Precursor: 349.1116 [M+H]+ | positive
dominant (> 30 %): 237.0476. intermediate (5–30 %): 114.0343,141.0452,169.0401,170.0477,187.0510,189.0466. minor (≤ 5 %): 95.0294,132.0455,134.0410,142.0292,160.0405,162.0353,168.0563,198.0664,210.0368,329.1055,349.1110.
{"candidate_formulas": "C16H14F2N4O3 (+2.7 ppm), C11H23ClF2N4S2 (+6.5 ppm), C14H24Cl2F2O3 (-7.9 ppm); 95 CHNOPSFCl formulas within 10 ppm", "formula": "C16H14F2N4O3", "fragments": "237.0476 C11H7F2N2O2+, 169.0401 C10H5N2O+, 141.0452 C9H5N2+", "name": "3-[3-(difluoromethoxy)phenyl]-N-[(5-methyl-1,2-oxazol-3-yl)methyl]-1H-pyrazole-4-carboxamide", "smiles": "Cc1cc(CNC(=O)c2c[nH]nc2-c2cccc(OC(F)F)c2)no1", "instrument": "Bruker timsTOF Pro 2", "collision_energy": "20/40/60 eV combined", "ccs": "174.6"}
